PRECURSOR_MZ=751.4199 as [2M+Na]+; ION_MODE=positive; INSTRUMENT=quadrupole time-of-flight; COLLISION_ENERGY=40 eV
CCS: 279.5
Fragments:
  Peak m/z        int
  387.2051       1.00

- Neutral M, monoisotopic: 364.2151
- Write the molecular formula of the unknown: C23H28N2O2
